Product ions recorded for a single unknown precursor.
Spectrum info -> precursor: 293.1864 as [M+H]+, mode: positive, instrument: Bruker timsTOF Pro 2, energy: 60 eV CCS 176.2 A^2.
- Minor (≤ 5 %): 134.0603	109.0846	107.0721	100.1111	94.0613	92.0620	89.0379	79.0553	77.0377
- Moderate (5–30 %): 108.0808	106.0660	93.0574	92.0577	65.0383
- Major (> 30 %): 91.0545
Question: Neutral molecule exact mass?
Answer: 292.1787
Question: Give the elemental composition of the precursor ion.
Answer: C16H25N2O3+
Question: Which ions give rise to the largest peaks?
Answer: 108.0808 C7H10N+; 106.0660 C7H8N+; 93.0574 C6H7N+; 91.0545 C7H7+; 79.0553 C6H7+; 65.0383 C5H5+
Question: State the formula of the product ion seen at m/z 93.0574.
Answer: C6H7N+
Question: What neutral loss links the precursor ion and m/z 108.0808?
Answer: C9H15NO3
Question: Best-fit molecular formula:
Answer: C16H24N2O3
Question: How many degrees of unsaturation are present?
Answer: 6
Question: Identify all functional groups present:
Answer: amide, methoxy, benzene ring
Question: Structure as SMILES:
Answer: CCCCC(COC)NC(=O)C(=O)Nc1ccccc1C
